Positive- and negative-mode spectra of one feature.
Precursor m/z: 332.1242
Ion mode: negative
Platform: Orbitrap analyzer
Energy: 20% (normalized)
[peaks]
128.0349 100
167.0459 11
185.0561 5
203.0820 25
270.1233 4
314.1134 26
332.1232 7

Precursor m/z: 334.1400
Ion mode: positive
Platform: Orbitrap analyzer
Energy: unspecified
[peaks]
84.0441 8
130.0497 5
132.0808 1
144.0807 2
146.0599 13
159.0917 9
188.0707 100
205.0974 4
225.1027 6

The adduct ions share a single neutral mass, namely 333.1315 from 332.1242 as [M-H]-, 333.1327 from 334.1400 as [M+H]+.
Question: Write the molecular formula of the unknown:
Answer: C16H19N3O5
Question: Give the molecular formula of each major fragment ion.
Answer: from the [M+H]+ precursor, 225.1027 C14H13N2O+, 188.0707 C11H10NO2+, 159.0917 C10H11N2+, 130.0497 C5H8NO3+, 84.0441 C4H6NO+
Question: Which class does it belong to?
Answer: Carboxylic acids and derivatives / Amino acids, peptides, and analogues
Question: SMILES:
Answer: NC(CCC(=O)NC(Cc1c[nH]c2ccccc12)C(=O)O)C(=O)O
Question: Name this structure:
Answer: Bestim
